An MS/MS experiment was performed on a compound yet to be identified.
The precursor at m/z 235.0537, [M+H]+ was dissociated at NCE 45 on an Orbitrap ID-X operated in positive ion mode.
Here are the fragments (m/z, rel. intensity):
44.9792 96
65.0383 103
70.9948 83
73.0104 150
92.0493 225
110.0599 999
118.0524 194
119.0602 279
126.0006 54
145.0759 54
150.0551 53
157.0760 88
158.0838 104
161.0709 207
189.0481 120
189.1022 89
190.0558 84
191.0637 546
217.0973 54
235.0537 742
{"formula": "C11H10N2O2S", "smiles": "Cc1nc(Cc2ccccn2)sc1C(=O)O"}
